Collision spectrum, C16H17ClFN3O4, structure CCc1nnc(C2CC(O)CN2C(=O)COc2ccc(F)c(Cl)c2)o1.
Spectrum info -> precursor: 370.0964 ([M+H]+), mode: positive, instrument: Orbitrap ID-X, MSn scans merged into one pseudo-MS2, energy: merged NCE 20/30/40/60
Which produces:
strong (>30%): 86.0599 108.9839 131.0057 156.9963 159.0007 226.0431 244.0537 272.0488 370.0965
medium (5-30%): 68.0493 74.0150 80.0493 99.0552 99.0677 113.0396 123.0352 128.9901 147.0007 224.1033 257.0491
